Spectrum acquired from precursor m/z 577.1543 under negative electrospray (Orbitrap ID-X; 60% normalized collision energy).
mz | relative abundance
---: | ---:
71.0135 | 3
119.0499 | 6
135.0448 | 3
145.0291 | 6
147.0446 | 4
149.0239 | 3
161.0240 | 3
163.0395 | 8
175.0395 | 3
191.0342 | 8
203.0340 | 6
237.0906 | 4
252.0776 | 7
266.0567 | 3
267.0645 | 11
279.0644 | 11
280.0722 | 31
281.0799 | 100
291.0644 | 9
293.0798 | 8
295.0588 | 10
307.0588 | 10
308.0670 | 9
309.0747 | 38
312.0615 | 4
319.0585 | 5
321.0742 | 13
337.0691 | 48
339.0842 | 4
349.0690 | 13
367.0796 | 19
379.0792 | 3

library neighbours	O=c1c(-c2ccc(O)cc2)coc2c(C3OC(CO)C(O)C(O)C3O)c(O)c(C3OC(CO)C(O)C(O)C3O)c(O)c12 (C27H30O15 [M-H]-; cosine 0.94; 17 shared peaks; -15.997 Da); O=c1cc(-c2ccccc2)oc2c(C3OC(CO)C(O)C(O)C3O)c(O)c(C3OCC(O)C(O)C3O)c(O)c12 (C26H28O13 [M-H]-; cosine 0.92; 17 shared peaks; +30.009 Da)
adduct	[M-H]-
formula	C27H30O14
fragments	367.0796 C20H15O7-, 349.0690 C20H13O6-, 337.0691 C19H13O6-, 321.0742 C19H13O5-, 309.0747 C18H13O5-, 281.0799 C17H13O4-, 280.0722 C17H12O4-, 267.0645 C16H11O4-
rdbe	13
class	Phenylpropanoids and polyketides > Flavonoids > Flavonoid glycosides
np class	Shikimates and Phenylpropanoids > Flavonoids > Flavones
name	chrisin-6,8-C-glycoside
smiles	O=c1cc(-c2ccccc2)oc2c(C3OC(CO)C(O)C(O)C3O)c(O)c(C3OC(CO)C(O)C(O)C3O)c(O)c12
